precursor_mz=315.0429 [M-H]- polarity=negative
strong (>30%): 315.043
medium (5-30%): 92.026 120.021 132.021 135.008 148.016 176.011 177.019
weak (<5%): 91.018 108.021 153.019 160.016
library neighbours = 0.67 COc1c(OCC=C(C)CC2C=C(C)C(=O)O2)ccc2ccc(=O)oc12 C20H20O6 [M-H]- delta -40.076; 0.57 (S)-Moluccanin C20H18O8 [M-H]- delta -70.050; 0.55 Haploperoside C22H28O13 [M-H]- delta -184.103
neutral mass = 316.0502
formula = C17H13ClO4
smiles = Cc1cc(Oc2coc3cc(O)ccc3c2=O)cc(C)c1Cl
instrument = Orbitrap ID-X
collision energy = merged NCE 20/60
